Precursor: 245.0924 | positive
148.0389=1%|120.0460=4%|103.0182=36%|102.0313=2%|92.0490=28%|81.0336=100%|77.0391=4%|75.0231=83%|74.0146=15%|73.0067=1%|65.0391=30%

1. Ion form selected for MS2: [M+H]+
2. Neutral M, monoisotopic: 244.0848
3. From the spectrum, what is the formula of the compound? C13H12N2O3
4. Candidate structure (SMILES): NC(=O)c1cccc(C(=O)NCc2ccoc2)c1
5. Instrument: Bruker timsTOF Pro 2
6. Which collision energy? 60 eV
7. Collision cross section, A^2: 158.4
